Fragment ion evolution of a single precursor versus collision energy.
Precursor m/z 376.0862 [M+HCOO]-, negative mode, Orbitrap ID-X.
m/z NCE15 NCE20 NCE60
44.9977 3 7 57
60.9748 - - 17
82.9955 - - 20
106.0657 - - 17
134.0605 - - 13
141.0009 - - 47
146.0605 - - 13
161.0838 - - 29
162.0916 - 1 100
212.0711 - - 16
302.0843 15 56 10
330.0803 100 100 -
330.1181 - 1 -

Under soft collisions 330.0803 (C17H16NO4S-) leads; under hard collisions 162.0916 (C10H12NO-) leads.
{"fragments": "330.0803 C17H16NO4S-; 302.0843 C16H16NO3S-; 212.0711 C13H10NO2-; 162.0916 C10H12NO-; 161.0838 C10H11NO-; 146.0605 C9H8NO-; 141.0009 C6H5O2S-; 134.0605 C8H8NO-", "formula": "C17H17NO4S", "smiles": "CCC(=O)Nc1cc(C(=O)OCC(=O)c2cccs2)ccc1C"}
